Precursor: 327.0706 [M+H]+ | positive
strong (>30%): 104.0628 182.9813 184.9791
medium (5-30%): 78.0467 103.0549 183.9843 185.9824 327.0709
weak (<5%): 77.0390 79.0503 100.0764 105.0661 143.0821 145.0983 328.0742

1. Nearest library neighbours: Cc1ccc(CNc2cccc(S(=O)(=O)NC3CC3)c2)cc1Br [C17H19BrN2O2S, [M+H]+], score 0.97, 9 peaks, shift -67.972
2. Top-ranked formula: C14H19BrN2O2
3. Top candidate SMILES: c1(C)ccc(CN2CC(C)OC(C(N)=O)C2)c(Br)c1
4. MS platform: Bruker timsTOF Pro 2
5. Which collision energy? 20/40/60 eV combined
6. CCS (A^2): 165.8
